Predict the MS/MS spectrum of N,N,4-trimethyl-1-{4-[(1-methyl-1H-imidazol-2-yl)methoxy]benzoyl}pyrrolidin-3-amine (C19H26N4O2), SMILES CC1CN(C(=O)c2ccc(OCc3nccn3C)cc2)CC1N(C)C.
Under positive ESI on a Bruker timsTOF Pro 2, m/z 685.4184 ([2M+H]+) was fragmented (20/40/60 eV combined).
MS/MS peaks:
INTERMEDIATE: m/z 95.060, 215.082
DOMINANT: m/z 343.213
CCS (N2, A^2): 272.7
